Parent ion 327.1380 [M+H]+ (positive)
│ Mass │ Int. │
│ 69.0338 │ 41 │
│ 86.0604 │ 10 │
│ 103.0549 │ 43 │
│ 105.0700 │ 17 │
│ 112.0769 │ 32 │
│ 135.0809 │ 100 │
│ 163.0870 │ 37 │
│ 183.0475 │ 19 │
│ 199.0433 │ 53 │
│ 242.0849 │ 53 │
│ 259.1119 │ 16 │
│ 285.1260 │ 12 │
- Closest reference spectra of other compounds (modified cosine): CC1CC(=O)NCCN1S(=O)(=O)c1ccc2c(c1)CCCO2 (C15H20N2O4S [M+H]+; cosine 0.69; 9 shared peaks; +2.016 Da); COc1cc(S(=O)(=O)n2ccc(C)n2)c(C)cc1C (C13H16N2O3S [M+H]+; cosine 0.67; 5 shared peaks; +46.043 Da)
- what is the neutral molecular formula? C15H22N2O4S
- Formula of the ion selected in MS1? C15H23N2O4S+
- MS2 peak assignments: 242.0849 C11H16NO3S+; 199.0433 C9H11O3S+; 135.0809 C9H11O+; 103.0549 C8H7+; 69.0338 C4H5O+
- Which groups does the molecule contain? lactam, methoxy, sulfonamide, benzene ring
- Annotation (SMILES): COCCc1ccc(S(=O)(=O)N2CCNC(=O)CC2C)cc1
- Which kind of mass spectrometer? Bruker timsTOF Pro 2
- CE: 40 eV
- Collision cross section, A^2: 165.9
